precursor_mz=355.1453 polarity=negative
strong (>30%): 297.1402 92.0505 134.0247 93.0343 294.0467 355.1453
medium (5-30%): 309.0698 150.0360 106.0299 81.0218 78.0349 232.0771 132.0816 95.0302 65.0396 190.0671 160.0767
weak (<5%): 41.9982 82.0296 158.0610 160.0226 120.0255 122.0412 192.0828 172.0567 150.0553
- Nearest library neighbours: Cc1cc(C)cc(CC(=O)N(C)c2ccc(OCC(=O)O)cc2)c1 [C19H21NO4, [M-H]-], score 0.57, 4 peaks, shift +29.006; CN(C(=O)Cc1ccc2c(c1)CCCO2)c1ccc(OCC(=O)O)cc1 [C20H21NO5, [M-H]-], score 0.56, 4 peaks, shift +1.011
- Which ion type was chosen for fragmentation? [M-H]-
- Theoretical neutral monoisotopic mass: 356.1536
- Give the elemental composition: C20H21FN2O3
- Peak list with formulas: 297.1402 C18H18FN2O-; 150.0360 C8H5FNO-; 134.0247 C7H4NO2-; 93.0343 C6H5O-; 92.0505 C6H6N-
- Notes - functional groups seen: amide, lactam, benzene ring, aryl fluoride
- SMILES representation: c1cccc(OCC(=O)NCC2CC(=O)N(Cc3ccc(F)cc3)C2)c1
- Which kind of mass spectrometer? Orbitrap ID-X, MSn scans merged into one pseudo-MS2
- CE: NCE 20/30/40/60 merged
